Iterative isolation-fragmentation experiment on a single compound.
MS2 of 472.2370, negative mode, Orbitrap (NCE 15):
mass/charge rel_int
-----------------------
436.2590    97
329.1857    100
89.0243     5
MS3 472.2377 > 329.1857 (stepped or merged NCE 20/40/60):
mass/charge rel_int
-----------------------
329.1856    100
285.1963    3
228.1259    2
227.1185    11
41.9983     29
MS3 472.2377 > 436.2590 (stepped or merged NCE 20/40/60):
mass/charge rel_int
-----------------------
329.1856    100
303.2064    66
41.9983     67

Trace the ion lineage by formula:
C26H35ClN3O3- -(C7H10ClN)-> C19H25N2O3-
C26H35ClN3O3- -(ClH)-> C26H34N3O3-
Ion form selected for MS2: [M+Cl]-. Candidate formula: C26H35N3O3. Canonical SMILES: Cc1ccc(NC(=O)Nc2cc(C3CC3C(=O)O)ccc2N(CC(C)C)CC(C)C)cc1. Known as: IDO-IN-4.
